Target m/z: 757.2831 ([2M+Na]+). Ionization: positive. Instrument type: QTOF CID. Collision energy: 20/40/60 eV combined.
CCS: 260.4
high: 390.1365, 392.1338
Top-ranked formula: C18H23ClFN3O2
Ion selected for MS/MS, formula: C36H46Cl2F2N6NaO4+
